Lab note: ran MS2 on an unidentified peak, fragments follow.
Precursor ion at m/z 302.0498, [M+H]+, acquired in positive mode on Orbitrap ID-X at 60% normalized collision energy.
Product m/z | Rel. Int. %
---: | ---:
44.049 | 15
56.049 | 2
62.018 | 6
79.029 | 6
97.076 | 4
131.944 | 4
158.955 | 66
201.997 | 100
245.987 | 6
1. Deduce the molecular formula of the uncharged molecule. C11H16BrN3O2
2. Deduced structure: CC(C)(C)OC(=O)N1CCn2cnc(Br)c2C1
